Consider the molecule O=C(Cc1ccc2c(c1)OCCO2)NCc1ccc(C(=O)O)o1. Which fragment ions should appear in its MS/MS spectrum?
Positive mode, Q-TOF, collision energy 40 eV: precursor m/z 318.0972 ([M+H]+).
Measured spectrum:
79.019 = 20 C5H3O+, 81.035 = 4 C5H5O+, 97.029 = 25 C5H5O2+
109.029 = 5 C6H5O2+, 125.024 = 100 C6H5O3+, 149.061 = 73 C9H9O2+
178.087 = 20 C10H12NO2+, 199.077 = 7
Collision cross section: 176.1
